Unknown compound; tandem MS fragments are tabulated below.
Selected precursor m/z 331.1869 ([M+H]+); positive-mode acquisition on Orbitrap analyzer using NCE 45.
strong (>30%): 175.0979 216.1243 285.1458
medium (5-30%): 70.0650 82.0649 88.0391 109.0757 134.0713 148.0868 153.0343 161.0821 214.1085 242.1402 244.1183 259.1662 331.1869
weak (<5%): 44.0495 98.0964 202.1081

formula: C16H22N6O2
rdbe: 9
groups: amide; pyrrolidine; pyrazole
smiles: CC(=O)Nc1cnn(C2CCN(C(=O)c3c(C)nn(C)c3C)C2)c1
